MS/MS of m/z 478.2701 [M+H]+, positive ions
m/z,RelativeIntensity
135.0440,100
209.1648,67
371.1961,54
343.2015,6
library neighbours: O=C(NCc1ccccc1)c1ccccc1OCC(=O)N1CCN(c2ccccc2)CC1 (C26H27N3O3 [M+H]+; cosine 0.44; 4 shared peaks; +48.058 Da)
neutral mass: 477.2628
formula: C28H35N3O4
fragments: 371.1961 C21H27N2O4+, 343.2015 C20H27N2O3+, 209.1648 C12H21N2O+, 135.0440 C8H7O2+
smiles: COc1ccc(C(=O)N(C2CCCC2)C2(C(=O)NCc3ccccc3)CCN(C(C)=O)CC2)cc1
name: 1-ACETYL-N-BENZYL-4-(N-CYCLOPENTYL4-METHOXYBENZAMIDO)PIPERIDINE-4-CARBOXAMIDE
instrument: Orbitrap ID-X
collision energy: NCE 15%
